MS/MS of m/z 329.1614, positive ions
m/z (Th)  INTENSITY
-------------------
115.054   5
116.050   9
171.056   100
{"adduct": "[M+H]+", "candidate_formulas": "C17H20N4O3 (+1.8 ppm), C15H25N2O4P (-3.3 ppm), C11H21N8O2P (+4.9 ppm), C14H26F2O4S (+6.5 ppm); 45 CHNOPSFCl formulas within 10 ppm", "formula": "C17H20N4O3", "groups": "amide, carbamate, benzene ring, piperazine, pyrazole", "smiles": "CCOC(=O)N1CCN(C(=O)c2cc(-c3ccccc3)[nH]n2)CC1", "instrument": "Bruker timsTOF Pro 2", "collision_energy": "40 eV", "ccs": "185.2"}
